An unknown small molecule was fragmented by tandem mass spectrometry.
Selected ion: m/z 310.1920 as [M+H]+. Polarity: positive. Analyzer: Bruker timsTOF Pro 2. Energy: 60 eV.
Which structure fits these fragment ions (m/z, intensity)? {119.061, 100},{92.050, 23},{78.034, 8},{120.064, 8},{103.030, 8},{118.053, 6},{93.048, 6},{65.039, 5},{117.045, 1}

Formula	C19H23N3O
Smiles	Cn1cc(CN2CCCC(CO)(c3ccccc3)C2)cc1C#N
